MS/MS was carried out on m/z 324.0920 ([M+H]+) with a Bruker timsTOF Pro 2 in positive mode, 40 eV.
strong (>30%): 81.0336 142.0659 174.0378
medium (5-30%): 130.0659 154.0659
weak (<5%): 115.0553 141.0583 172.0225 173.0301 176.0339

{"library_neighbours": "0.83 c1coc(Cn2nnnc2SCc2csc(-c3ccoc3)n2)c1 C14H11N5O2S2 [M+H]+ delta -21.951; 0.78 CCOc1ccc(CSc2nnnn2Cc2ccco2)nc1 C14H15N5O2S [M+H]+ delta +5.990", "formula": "C16H13N5OS", "smiles": "c1coc(Cn2nnnc2SCc2cccc3cccnc23)c1"}
